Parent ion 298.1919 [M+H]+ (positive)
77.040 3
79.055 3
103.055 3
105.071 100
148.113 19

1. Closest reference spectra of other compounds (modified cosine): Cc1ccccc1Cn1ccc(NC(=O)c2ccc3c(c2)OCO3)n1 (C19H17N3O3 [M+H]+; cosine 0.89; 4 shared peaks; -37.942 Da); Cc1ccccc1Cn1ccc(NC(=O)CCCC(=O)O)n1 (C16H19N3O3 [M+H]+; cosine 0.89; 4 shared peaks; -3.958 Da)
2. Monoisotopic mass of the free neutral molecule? 297.1841
3. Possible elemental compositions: C10H25ClFN7 (+0.8 ppm), C18H23N3O (+1.7 ppm), C16H28NO2P (-3.8 ppm); 16 CHNOPSFCl formulas within 10 ppm
4. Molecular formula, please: C18H23N3O
5. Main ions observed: 148.113 C10H14N+, 105.071 C8H9+, 103.055 C8H7+, 79.055 C6H7+
6. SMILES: CN(CCc1ccccc1)CC(=O)NCCc1ccccn1
7. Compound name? 2-[methyl(2-phenylethyl)amino]-N-[2-(pyridin-2-yl)ethyl]acetamide
8. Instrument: Bruker timsTOF Pro 2
9. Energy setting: 40 eV
10. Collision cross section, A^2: 169.4
